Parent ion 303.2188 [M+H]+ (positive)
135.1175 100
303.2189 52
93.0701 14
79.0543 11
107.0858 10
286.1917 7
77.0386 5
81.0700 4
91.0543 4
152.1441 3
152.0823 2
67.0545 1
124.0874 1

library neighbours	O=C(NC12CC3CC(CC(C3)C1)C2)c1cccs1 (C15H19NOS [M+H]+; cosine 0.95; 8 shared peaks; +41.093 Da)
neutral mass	302.2107
formula	C17H26N4O
neutral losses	H3N (ammonia) to 286.1917
rdbe	7
smiles	c1(CCCCC(=O)NC23CC4CC(CC(C4)C2)C3)c[nH]nn1
instrument	Bruker timsTOF Pro 2
collision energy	stepped 20/40/60 eV
ccs	179.7
